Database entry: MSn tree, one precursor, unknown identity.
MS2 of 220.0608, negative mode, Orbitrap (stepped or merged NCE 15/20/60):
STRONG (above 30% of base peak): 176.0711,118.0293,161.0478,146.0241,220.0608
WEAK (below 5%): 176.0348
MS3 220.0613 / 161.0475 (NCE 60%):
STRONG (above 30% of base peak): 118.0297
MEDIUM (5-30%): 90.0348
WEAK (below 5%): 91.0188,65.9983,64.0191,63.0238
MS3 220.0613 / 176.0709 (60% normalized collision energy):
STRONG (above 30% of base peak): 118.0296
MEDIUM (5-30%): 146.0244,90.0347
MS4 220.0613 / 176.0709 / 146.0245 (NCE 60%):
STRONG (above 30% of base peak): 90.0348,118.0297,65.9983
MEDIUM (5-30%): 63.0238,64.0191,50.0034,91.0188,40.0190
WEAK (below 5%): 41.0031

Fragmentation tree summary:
C11H10NO4-, minus C2H3O2 gives C9H7NO2-
C11H10NO4-, minus CO2 gives C10H10NO2-, minus C2H6 gives C8H4NO2-
Adduct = [M-H]-
Formula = C11H11NO4
Smiles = COc1cc(OC)c2[nH]c(C(=O)O)cc2c1
Name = 5,7-dimethoxy-1H-indole-2-carboxylic Acid
